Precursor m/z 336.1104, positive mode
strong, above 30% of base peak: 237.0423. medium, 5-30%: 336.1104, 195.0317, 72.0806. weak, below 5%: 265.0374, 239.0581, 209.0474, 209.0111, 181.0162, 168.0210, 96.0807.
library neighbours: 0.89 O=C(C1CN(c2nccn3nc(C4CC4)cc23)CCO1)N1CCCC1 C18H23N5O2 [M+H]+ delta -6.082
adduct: [M+H]+
neutral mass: 335.1037
formula: C16H18ClN3O3
smiles: C1CCN(C(=O)C2CN(c3nc4cc(Cl)ccc4o3)CCO2)C1
instrument: Orbitrap ID-X
collision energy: 45% (normalized)
